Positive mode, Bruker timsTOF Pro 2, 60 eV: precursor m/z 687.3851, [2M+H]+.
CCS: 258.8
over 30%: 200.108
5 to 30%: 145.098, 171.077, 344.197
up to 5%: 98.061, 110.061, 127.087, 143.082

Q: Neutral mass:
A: 343.1896
Q: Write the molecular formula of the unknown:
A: C19H25N3O3
Q: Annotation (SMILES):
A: CC(C)(C)c1ccc2cc(C(=O)N3CCC(O)(C(N)=O)CC3)[nH]c2c1
